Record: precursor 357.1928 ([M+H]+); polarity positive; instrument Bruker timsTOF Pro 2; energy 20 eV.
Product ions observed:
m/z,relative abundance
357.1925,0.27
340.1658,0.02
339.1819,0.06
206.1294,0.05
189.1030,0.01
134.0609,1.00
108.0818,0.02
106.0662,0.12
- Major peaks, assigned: 339.1819 C19H23N4O2+; 206.1294 C11H16N3O+; 134.0609 C8H8NO+; 106.0662 C7H8N+
- How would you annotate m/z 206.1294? C11H16N3O+
- What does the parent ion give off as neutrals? H2O (water) to 339.1819
- Which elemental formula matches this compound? C19H24N4O3
- rdbe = 10
- Identify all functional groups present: amide; alcohol
- Can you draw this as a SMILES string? O=C(NCC1CC(c2nc(C3CC3)no2)CC1O)c1cccn1C1CC1
